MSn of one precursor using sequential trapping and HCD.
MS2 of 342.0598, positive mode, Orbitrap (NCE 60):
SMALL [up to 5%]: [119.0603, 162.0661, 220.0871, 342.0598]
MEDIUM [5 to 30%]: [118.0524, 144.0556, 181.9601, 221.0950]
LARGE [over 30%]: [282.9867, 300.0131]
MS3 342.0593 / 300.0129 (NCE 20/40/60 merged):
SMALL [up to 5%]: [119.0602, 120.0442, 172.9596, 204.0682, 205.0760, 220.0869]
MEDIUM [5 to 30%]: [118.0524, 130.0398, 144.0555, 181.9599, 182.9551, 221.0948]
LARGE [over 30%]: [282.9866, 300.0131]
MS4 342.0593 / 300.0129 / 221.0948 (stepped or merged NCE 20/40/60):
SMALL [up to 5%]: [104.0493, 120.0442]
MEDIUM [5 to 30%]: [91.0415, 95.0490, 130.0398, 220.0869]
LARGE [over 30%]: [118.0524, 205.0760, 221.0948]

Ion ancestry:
C17H17BrN3+, minus C3H6 gives C14H11BrN3+, minus Br gives C14H11N3+
Ion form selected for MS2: [M+H]+
Composition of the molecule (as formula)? C17H16BrN3
Propose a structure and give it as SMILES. CC(C)Nc1nc(-c2ccc(Br)cc2)nc2ccccc12
